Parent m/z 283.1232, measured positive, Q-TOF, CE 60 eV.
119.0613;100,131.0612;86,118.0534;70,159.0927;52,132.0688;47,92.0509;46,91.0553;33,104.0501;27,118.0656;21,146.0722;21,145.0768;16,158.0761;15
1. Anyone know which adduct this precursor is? [M+H]+
2. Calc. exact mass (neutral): 282.1150
3. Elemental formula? C12H18N4O2S
4. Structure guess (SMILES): CCn1c(CNS(=O)(=O)N(C)C)nc2ccccc21
